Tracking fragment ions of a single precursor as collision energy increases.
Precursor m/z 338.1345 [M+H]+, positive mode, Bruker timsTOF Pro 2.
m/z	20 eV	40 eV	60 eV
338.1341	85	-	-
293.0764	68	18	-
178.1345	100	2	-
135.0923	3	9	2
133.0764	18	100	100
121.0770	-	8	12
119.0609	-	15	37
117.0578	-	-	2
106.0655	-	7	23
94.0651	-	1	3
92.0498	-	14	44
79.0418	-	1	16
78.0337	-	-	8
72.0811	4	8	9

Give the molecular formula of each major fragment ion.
293.0764 C14H14FN2O2S+; 133.0764 C8H9N2+; 119.0609 C7H7N2+; 106.0655 C7H8N+; 92.0498 C6H6N+; 79.0418 C5H5N+
Elemental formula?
C16H20FN3O2S
Name:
N-[2-(dimethylamino)ethyl]-3-fluoro-N-[(pyridin-2-yl)methyl]benzene-1-sulfonamide
Proposed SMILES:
CN(C)CCN(Cc1ccccn1)S(=O)(=O)c1cccc(F)c1
